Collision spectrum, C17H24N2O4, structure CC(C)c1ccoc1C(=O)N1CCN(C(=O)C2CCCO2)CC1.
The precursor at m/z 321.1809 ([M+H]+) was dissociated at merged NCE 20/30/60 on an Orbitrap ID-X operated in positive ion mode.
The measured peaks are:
(71.049,42) <C4H7O+>,(79.054,11) <C6H7+>,(81.069,15) <C6H9+>,(91.054,18) <C7H7+>,(95.049,6) <C6H7O+>,(109.028,13) <C6H5O2+>,(109.064,12) <C7H9O+>,(137.059,100) <C8H9O2+>,(211.108,8) <C10H15N2O3+>,(223.144,41) <C12H19N2O2+>,(229.118,8),(321.181,33) <C17H25N2O4+>
